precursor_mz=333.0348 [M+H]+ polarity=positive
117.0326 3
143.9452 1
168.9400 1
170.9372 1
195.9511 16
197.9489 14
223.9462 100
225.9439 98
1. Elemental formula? C14H13BrN4O
2. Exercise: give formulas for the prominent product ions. 223.9462 C7H3BrN3O+; 195.9511 C6H3BrN3+; 117.0326 C8H5O+
3. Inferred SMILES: C#CCN(CC1CC1)C(=O)c1cnn2cc(Br)cnc12
4. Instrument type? Bruker timsTOF Pro 2
5. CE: 40 eV
6. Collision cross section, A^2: 164.4
